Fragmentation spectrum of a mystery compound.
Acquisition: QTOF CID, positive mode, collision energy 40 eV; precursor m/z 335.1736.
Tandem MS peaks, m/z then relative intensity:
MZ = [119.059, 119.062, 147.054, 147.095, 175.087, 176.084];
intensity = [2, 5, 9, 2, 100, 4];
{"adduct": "[M+Na]+", "formula": "C19H24N2O2", "smiles": "COc1ccc(C)cc1CCNC(=O)c1ccc(N(C)C)cc1", "name": "4-(dimethylamino)-N-[2-(2-methoxy-5-methylphenyl)ethyl]benzamide"}
